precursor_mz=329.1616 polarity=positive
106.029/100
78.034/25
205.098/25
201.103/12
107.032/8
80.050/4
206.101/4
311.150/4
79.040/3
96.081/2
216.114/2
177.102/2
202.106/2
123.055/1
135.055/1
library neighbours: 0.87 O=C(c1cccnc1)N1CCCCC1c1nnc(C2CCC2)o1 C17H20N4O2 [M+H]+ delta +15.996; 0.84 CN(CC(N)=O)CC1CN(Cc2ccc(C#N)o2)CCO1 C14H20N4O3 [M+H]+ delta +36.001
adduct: [M+H]+
candidate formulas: C14H29FO3S2 (+0.3 ppm), C17H20N4O3 (+2.4 ppm), C12H26FN2O5P (-6.1 ppm), C15H19F3N4O (+9.8 ppm), C22H20N2O (-9.9 ppm); 44 CHNOPSFCl formulas within 10 ppm
formula: C17H20N4O3
groups: amide; alcohol; pyridine; piperidine
smiles: O=C(c1ccncc1)N1CCCC(O)(Cc2nc(C3CC3)no2)C1
instrument: Bruker timsTOF Pro 2
collision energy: 40 eV
ccs: 178.2
